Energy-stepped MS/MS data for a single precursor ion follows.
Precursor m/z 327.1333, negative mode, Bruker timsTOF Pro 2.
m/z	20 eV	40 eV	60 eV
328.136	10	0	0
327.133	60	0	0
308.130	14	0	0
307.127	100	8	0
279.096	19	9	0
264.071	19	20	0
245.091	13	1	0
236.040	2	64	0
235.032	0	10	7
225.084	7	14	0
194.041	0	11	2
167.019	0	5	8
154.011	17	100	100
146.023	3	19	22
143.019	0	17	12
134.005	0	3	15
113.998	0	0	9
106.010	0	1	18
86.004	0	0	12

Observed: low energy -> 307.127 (C16H17F2N2O2-) base peak; high energy -> 154.011 (C7H2F2NO-) base peak.
Question: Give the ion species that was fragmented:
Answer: [M-H]-
Question: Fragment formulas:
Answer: 307.127 C16H17F2N2O2-, 279.096 C14H13F2N2O2-, 264.071 C13H10F2N2O2-, 245.091 C11H12F3N2O-, 236.040 C11H6F2N2O2-, 235.032 C11H5F2N2O2-, 154.011 C7H2F2NO-, 146.023 C6H3F3N-
Question: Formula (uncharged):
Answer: C16H19F3N2O2
Question: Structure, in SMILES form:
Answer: C(=O)(C1CCC1)N(CCC)CC(=O)Nc1ccc(F)c(F)c1F
